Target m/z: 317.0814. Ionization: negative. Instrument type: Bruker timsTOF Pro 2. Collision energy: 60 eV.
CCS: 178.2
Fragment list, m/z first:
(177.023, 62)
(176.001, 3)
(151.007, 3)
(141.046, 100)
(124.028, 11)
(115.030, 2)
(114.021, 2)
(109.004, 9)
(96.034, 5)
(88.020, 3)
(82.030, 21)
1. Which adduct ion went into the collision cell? [M-H]-
2. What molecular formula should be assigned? C15H15ClN4O2
3. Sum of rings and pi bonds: 10
4. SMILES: Cc1nc(C(=O)N(C)C(C)c2nc3cc(Cl)ccc3[nH]2)co1
